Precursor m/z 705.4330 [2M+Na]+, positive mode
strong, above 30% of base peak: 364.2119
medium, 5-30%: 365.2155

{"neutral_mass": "341.2216", "formula": "C19H27N5O", "instrument": "Bruker timsTOF Pro 2", "collision_energy": "20 eV", "ccs": "264.1"}
